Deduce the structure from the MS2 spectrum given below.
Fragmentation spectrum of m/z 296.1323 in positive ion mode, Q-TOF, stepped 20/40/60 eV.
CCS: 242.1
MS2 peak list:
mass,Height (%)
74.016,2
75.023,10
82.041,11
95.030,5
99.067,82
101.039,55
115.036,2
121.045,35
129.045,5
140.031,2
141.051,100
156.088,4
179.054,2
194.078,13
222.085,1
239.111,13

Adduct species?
[M+H]+
neutral_monoisotopic_mass:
295.1245
Proposed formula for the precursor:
C13H16F2N5O+
Fragment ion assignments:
141.051 C8H7F2+, 101.039 C8H5+, 99.067 C3H7N4+
Looking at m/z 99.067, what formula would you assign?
C3H7N4+
What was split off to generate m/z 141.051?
C5H9N5O
Which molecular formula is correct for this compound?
C13H15F2N5O
Rings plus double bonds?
8
Functional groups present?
urea; benzene ring; aryl fluoride
2D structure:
CNC(=O)NCc1cn(C(C)c2ccc(F)cc2F)nn1
What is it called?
1-({1-[(1S)-1-(2,4-difluorophenyl)ethyl]-1H-1,2,3-triazol-4-yl}methyl)-3-methylurea
